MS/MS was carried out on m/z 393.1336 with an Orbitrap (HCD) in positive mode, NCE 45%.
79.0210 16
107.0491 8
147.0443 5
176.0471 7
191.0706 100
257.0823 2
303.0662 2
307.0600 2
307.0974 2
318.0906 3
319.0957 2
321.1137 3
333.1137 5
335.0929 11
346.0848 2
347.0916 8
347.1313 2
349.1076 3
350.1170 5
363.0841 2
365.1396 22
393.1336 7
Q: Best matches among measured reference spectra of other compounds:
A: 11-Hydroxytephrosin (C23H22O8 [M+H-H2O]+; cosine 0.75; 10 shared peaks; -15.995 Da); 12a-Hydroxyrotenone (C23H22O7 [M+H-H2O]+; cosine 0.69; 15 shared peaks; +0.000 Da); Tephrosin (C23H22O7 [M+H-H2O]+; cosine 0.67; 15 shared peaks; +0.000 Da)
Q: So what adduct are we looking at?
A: [M+H-H2O]+
Q: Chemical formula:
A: C23H22O7
Q: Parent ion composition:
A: C23H21O6+
Q: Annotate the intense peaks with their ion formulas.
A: 365.1396 C22H21O5+, 347.0916 C21H15O5+, 335.0929 C20H15O5+, 191.0706 C11H11O3+, 107.0491 C7H7O+
Q: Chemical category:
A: Rotenoids
Q: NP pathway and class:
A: Shikimates and Phenylpropanoids / Isoflavonoids
Q: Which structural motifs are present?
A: ketone; alcohol; methoxy; benzene ring
Q: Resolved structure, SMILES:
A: COc1cc2c(cc1OC)C1(O)C(=O)c3ccc4c(c3OC1CO2)C1C(O4)C1(C)C
Q: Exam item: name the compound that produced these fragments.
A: Sarcolobine
Q: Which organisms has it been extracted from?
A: Sarcolobus globosus
